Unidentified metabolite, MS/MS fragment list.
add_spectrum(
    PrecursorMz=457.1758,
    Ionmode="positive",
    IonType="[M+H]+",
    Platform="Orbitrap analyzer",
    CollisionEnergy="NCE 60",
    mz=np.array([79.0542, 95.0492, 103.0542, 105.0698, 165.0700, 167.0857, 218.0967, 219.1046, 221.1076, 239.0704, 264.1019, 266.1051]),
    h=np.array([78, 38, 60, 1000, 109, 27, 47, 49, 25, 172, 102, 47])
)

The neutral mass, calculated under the [M+H]+ assumption, is 457.1758 - 1.0073 = 456.1685 Da.
Accurate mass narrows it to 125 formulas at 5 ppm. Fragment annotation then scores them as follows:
C27H24N2O5 0.0 ppm, 100%
C25H26F2N2O2S +0.5 ppm, 100%
C17H22F2N8O5 +0.9 ppm, 97%
Coverage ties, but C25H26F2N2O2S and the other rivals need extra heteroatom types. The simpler C27H24N2O5 is right (0.0 ppm; RDBE 17).
Top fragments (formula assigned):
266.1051 C16H14N2O2+, loss of C11H11O3
264.1019 C17H14NO2+, loss of C10H11NO3
219.1046 C16H13N+, loss of C11H12NO5
218.0967 C16H12N+, loss of C11H13NO5
165.0700 C13H9+, loss of C14H16N2O5
105.0698 C8H9+, loss of C19H16N2O5
103.0542 C8H7+, loss of C19H18N2O5
79.0542 C6H7+, loss of C21H18N2O5
Annotation: Cc1noc(-c2ccc(-c3ccc(CC(=O)O)cc3)cc2)c1NC(=O)OC(C)c1ccccc1, C27H24N2O5
